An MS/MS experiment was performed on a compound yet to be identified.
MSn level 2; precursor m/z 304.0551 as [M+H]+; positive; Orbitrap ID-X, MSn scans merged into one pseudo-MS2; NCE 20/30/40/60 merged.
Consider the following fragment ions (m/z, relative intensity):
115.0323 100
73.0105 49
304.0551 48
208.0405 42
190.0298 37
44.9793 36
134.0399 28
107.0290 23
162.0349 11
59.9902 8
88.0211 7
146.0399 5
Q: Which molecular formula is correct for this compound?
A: C14H10FN3O2S
Q: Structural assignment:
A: Cc1cnc(NC(=O)c2c[nH]c3c(F)cccc3c2=O)s1
